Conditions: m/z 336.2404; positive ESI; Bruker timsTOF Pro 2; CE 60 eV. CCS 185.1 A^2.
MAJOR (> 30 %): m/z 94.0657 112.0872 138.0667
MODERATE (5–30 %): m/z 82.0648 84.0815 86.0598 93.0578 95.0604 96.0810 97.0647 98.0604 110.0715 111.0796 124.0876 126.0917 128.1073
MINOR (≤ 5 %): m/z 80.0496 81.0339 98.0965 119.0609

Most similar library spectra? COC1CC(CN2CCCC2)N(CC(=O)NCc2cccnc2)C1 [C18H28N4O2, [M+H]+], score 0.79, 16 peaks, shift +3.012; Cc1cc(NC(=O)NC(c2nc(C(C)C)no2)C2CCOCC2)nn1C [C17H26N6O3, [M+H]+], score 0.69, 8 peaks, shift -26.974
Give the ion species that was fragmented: [M+H]+
Determine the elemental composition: C17H29N5O2
Which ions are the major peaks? 138.0667 C6H8N3O+; 112.0872 C5H10N3+; 94.0657 C6H8N+
What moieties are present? amide, methoxy, tertiary amine, pyrrolidine, pyrazole
Which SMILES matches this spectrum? COC1CC(CN2CCCC2)N(CC(=O)Nc2cc(C)nn2C)C1
